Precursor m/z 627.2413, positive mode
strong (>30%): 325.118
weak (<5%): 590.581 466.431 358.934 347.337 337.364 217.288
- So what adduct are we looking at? [2M+Na]+
- Molecular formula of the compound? C16H18N2O4
- Instrument: Bruker timsTOF Pro 2
- Which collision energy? 20 eV
- CCS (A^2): 236.4
